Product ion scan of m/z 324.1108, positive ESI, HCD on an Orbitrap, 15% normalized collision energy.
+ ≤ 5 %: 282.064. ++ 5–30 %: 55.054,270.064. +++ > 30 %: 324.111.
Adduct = [M+H]+
Candidate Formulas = C15H18ClN3O3 (-0.5 ppm), C7H20Cl2FN7O2 (-1.3 ppm), C11H16F3N5OS (+2.3 ppm); 27 CHNOPSFCl formulas within 5 ppm
Formula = C15H18ClN3O3
Smiles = O=C(c1ccc([N+](=O)[O-])cc1Cl)N1CCN(CC2CC2)CC1
